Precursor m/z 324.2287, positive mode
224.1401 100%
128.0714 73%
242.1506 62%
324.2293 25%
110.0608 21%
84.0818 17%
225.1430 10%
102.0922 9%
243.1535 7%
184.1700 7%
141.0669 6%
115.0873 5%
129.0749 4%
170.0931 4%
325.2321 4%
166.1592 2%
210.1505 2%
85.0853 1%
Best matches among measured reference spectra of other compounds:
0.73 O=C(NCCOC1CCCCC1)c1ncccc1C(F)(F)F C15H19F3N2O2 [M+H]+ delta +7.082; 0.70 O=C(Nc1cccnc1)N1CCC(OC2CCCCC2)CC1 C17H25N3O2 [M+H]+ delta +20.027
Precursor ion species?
[M+H]+
Molecular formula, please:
C17H29N3O3
Fragmentation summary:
242.1506 C11H20N3O3+, 224.1401 C11H18N3O2+, 128.0714 C6H10NO2+
Telltale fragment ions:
84.0818 = tetrahydropyridinium (piperidine type)
Enter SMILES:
C1(OC2CCN(C(=O)NCC3CNC(=O)C3)CC2)CCCCC1
Instrument:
Bruker timsTOF Pro 2
CE:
20 eV
CCS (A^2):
174.7
